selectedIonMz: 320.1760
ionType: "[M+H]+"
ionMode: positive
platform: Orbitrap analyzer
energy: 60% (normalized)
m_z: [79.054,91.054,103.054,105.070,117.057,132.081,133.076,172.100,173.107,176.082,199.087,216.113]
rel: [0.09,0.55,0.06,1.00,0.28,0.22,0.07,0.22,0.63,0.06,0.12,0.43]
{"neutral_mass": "319.1685", "formula": "C20H21N3O", "smiles": "Cc1cc(C)n(-c2ccc(C(=O)NC(C)c3ccccc3)cc2)n1", "name": "4-(3,5-dimethylpyrazol-1-yl)-N-(1-phenylethyl)benzamide"}
